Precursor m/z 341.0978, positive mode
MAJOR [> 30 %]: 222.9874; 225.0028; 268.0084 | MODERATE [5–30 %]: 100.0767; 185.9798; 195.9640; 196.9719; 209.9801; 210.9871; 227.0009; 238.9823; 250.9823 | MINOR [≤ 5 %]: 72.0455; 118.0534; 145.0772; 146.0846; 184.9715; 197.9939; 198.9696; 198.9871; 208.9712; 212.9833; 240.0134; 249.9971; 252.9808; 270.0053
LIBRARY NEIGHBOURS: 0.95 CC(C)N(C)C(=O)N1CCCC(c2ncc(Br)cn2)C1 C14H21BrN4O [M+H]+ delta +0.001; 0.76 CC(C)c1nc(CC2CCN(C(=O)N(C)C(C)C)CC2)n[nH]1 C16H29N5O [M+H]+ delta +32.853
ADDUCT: [M+H]+
FORMULA: C14H21BrN4O
PRECURSOR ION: C14H22BrN4O+
GROUPS: urea; piperidine; pyrimidine; aryl bromide
SMILES: CCN(CC)C(=O)N1CCCC(c2ncc(Br)cn2)C1
INSTRUMENT: Bruker timsTOF Pro 2
COLLISION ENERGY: 40 eV
CCS: 168.4
